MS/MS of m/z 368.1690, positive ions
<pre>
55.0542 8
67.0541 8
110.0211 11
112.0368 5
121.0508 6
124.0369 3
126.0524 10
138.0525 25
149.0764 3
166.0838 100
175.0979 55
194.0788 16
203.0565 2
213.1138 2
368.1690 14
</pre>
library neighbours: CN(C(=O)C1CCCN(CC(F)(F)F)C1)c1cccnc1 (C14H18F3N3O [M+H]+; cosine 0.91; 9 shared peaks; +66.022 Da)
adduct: [M+H]+
formula: C17H20F3N5O
precursor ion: C17H21F3N5O+
smiles: Cn1cnc(-c2cccc(NC(=O)C3CCCN(CC(F)(F)F)C3)c2)n1
instrument: Orbitrap ID-X
collision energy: stepped or merged NCE 20/30/60
